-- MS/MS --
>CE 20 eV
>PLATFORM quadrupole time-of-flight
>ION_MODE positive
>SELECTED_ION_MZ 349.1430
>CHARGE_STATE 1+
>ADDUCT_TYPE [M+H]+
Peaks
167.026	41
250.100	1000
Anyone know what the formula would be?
C17H21ClN4O2
Give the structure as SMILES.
c1(Cl)cc(C)c(C)cc1C(=O)N1CCCC1Cn1cc(CO)nn1
